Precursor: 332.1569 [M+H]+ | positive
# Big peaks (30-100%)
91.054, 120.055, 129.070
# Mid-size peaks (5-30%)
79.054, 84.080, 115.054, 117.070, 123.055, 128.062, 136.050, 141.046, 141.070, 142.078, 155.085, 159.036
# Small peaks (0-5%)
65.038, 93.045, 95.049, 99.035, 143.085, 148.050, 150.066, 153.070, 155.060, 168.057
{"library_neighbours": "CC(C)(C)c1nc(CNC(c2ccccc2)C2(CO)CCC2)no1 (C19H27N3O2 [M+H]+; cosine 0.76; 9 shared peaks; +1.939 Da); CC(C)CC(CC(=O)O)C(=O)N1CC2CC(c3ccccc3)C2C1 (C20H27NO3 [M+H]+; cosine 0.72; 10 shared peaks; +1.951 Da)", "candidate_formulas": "C18H19F2N3O (0.0 ppm), C8H17F4N9O (+1.2 ppm), C14H26N3O2PS (+3.9 ppm), C13H19F6N3 (+3.9 ppm); 22 CHNOPSFCl formulas within 5 ppm", "formula": "C18H19F2N3O", "fragments": "129.070 C10H9+; 120.055 C6H6N3+; 91.054 C7H7+", "smiles": "Cn1cc(C(=O)N2CC3(CC(c4ccccc4)C3)C2)c(C(F)F)n1", "instrument": "Orbitrap ID-X", "collision_energy": "NCE 60"}
